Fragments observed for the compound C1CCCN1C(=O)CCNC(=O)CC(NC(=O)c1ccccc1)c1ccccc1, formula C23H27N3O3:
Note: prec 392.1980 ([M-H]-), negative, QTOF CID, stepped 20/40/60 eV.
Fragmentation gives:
[120.0459, 419]; [146.0617, 257]; [267.1142, 999]; [271.1456, 97]; [392.1992, 380]
